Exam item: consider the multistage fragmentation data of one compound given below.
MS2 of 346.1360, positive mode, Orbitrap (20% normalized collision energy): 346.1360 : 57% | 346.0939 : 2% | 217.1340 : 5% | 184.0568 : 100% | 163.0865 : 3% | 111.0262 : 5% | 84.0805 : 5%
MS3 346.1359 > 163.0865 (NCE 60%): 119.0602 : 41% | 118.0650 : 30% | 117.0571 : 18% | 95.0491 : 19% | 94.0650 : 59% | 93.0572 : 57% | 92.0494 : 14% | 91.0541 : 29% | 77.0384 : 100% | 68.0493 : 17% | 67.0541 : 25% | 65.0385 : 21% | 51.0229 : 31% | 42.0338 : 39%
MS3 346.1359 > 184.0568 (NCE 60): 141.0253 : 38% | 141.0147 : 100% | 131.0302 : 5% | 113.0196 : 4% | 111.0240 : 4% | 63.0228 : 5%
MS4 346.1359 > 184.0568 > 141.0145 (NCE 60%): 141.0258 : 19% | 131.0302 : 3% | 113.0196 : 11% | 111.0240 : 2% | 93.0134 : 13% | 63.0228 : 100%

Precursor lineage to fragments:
C18H18F2N3O2+ -(C9H7F2NO)-> C9H11N2O+
C18H18F2N3O2+ -(C9H10N2O)-> C9H8F2NO+ -(C2H5N)-> C7H3F2O+
ADDUCT: [M+H]+
FORMULA: C18H17F2N3O2
SMILES: Cc1nn(CCNC(=O)c2c(F)cccc2F)c(C)c1-c1ccco1
